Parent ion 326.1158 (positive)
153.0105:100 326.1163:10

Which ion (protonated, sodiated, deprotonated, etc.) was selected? [M+H]+. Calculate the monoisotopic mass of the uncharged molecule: 325.1081. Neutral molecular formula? C16H20ClNO4. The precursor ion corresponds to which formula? C16H21ClNO4+. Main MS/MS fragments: 153.0105 C8H6ClO+. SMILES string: Cc1cc(C(=O)NCC2(CC(=O)O)CCOCC2)ccc1Cl. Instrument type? Bruker timsTOF Pro 2. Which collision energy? 20 eV. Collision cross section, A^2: 174.3.
